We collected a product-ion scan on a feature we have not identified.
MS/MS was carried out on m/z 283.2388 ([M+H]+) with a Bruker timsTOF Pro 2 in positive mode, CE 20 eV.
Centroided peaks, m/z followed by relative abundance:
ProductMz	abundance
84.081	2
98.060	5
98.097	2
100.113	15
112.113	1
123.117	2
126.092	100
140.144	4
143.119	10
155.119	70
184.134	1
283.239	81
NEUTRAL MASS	282.2307
PRECURSOR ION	C16H31N2O2+
FRAGMENTS	155.119 C8H15N2O+; 126.092 C7H12NO+; 100.113 C6H14N+
FORMULA	C16H30N2O2
RDBE	3
GROUPS	urea
SMILES	C=C(C)CN(CC)C(=O)NCC1CCOC1C(C)(C)C
